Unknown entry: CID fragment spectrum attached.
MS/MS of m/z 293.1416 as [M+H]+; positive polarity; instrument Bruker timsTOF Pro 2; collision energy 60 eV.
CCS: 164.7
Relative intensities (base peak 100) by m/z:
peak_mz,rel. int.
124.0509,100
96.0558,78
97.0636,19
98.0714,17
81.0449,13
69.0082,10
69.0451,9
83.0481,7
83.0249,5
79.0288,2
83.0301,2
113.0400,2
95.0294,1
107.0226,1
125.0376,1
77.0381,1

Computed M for [M+H]+: 293.1416 - 1.0073 = 292.1343
Formula: C14H17FN4O2, +2.6 ppm, RDBE 8 (one of 23 candidates at 10 ppm).
Fragment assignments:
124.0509 C5H6N3O+, loss of C9H12FNO
98.0714 C4H8N3+, loss of C10H10FNO2
96.0558 C4H6N3+, loss of C10H12FNO2
81.0449 C4H5N2+, loss of C10H13FN2O2
69.0451 C3H5N2+, loss of C11H13FN2O2
69.0082 C2HN2O+, loss of C12H17FN2O
Candidate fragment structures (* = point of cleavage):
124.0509 *C(=O)Nc1ccn(C)n1
98.0714 *Nc1ccn(C)n1
96.0558 *Nc1ccn(C)n1
81.0449 *c1ccn(C)n1
It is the C14H17FN4O2 compound drawn as CC(CNC(=O)Nc1ccn(C)n1)Oc1ccccc1F.
